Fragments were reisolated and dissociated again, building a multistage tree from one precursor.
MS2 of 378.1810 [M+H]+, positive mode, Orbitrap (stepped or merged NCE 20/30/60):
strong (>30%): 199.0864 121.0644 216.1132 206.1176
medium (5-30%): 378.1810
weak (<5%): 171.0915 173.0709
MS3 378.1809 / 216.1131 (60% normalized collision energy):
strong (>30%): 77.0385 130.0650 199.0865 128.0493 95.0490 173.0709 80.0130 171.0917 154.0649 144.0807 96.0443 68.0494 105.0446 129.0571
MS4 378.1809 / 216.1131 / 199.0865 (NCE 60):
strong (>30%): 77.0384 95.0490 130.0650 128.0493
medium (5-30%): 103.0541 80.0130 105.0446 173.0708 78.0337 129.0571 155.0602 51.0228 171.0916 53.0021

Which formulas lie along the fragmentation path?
C22H24N3O3+, minus C10H10O2 gives C12H14N3O+, minus H3N gives C12H11N2O+
1. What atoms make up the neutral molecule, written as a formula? C22H23N3O3
2. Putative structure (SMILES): c1cc(OC)ccc1CCC(=O)NCCn1nc(-c2ccccc2)ccc1=O
